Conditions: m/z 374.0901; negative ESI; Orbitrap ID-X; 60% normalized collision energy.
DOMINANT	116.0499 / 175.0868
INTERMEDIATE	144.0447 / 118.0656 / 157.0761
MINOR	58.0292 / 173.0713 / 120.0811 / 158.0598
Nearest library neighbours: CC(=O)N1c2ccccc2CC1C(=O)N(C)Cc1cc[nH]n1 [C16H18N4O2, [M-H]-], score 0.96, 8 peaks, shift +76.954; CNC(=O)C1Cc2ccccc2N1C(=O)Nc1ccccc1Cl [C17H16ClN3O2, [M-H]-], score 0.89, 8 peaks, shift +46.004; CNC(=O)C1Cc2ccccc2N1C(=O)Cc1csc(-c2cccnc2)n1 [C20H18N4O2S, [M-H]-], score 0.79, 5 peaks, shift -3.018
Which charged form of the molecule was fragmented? [M+Cl]-
Neutral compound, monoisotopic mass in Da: 339.1219
Elemental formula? C18H17N3O4
SMILES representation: O=C(NC)C1Cc2ccccc2N1C(=O)Nc1ccc2c(c1)OCO2
